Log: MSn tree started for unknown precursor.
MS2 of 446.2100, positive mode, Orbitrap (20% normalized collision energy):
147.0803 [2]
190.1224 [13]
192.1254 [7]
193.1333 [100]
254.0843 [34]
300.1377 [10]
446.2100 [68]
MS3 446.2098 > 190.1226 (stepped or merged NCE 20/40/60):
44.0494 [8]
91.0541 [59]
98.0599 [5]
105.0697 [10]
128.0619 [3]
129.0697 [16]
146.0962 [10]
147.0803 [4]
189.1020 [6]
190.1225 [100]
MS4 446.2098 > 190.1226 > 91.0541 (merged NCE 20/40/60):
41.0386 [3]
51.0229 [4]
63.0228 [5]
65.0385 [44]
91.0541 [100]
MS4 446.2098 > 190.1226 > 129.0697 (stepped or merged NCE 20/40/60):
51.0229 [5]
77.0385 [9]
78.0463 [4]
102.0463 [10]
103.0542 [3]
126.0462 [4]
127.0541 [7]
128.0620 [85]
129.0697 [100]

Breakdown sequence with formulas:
C23H32N3O4S+ -(C11H16N2O3S)-> C12H16NO+ -(C5H9NO)-> C7H7+
C23H32N3O4S+ -(C11H16N2O3S)-> C12H16NO+ -(C2H7NO)-> C10H9+
{"adduct": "[M+H]+", "formula": "C23H31N3O4S", "smiles": "COc1ccccc1N1CCN(S(=O)(=O)CCNC(=O)CCCc2ccccc2)CC1"}
